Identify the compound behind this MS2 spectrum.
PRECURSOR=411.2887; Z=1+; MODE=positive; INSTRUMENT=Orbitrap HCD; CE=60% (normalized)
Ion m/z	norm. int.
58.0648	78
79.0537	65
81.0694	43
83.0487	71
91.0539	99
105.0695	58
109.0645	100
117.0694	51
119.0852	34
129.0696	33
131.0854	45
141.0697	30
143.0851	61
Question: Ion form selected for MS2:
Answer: [M+H]+
Question: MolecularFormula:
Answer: C27H38O3
Question: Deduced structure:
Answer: C#CC1(OC(=O)CCCCCC)CCC2C3CCC4=CC(=O)CCC4C3CCC21C
Question: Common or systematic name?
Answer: norethisteroneenanthate
